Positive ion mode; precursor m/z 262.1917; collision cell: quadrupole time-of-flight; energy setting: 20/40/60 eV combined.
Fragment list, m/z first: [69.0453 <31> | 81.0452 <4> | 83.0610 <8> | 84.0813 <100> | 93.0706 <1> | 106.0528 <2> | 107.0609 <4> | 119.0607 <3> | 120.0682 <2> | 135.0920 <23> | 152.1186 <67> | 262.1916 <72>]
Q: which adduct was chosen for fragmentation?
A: [M+H]+
Q: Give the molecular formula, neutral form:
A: C15H23N3O
Q: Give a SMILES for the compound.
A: O=C(CCC1CCC1)N1CCCCC1c1ncc[nH]1
